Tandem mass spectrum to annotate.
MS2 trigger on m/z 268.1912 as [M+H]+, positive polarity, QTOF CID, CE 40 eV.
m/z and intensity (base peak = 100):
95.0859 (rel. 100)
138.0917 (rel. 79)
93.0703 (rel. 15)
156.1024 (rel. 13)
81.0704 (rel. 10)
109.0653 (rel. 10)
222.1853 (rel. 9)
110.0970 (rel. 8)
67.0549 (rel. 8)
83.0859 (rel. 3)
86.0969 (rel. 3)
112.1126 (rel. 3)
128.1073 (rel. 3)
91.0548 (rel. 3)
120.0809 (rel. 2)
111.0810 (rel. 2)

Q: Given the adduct [M+H]+, what is the neutral mass? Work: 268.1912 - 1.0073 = 267.1839 Da.
Formula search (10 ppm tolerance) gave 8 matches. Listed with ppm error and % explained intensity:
C8H25N7OS -0.8 ppm, 10%
C15H25NO3 +1.8 ppm, 100%
C13H22FN5 -7.5 ppm, 61%
m/z 156.1024: C8H14NO2+ (C15H25NO3); unassigned (C13H22FN5).
Assigned: C15H25NO3; ppm error +1.8; rings + double bonds 4.
Key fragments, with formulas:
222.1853 C14H24NO+, loss of formic acid (or H2O + CO) (CH2O2)
156.1024 C8H14NO2+, loss of C7H12O
138.0917 C8H12NO+, loss of C7H14O2
109.0653 C7H9O+, loss of C8H17NO2
95.0859 C7H11+, loss of C8H15NO3
93.0703 C7H9+, loss of C8H17NO3
81.0704 C6H9+, loss of C9H17NO3
Thus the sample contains 2,2-diethyl-4-{octahydrocyclopenta[b]pyrrol-1-yl}-4-oxobutanoic acid (C15H25NO3), drawn as CCC(CC)(CC(=O)N1CCC2CCCC21)C(=O)O.
